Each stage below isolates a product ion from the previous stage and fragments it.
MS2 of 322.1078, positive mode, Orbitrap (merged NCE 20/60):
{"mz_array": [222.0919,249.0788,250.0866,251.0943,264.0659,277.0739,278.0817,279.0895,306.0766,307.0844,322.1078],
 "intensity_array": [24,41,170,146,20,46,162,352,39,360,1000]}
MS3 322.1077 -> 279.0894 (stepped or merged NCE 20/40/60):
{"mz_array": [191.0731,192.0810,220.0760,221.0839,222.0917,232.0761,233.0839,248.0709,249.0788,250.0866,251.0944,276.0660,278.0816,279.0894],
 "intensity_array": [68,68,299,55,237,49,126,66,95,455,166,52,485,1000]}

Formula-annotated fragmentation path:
C19H16NO4+ -(C2H3O)-> C17H13NO3+
{"adduct": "[M]+", "formula": "C19H16NO4+", "class": "Alkaloids and derivatives / Protoberberine alkaloids and derivatives", "smiles": "COc1cc2c(cc1O)CC[n+]1cc3c4c(ccc3cc1-2)OCO4", "name": "Groenlandicine", "main_family": "Ranunculaceae"}
